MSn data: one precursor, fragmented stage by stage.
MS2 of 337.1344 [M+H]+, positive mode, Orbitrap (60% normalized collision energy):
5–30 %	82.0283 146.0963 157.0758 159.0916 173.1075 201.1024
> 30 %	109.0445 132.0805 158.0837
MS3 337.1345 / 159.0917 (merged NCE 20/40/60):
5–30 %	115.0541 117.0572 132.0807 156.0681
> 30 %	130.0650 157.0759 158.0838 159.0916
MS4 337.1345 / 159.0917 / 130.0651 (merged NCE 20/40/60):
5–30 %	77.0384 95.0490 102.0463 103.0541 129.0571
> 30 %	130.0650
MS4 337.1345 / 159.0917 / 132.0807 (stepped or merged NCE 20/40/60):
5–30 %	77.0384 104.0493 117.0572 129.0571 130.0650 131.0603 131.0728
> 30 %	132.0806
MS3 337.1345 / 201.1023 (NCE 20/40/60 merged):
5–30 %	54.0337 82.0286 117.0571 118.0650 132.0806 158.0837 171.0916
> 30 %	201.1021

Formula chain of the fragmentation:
C20H18FN2O2+, minus C10H7FO2 gives C10H11N2+, minus CH3N gives C9H8N+
C20H18FN2O2+, minus C10H7FO2 gives C10H11N2+, minus CHN gives C9H10N+
C20H18FN2O2+, minus C8H5FO gives C12H13N2O+
1. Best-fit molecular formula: C20H17FN2O2
2. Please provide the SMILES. Cc1cc(-c2ccc3c(c2)CCN3C(=O)Cc2ccc(F)cc2)on1
3. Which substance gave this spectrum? 2-(4-FLUOROPHENYL)-1-[5-(3-METHYL-1,2-OXAZOL-5-YL)-2,3-DIHYDRO-1H-INDOL-1-YL]ETHAN-1-ONE
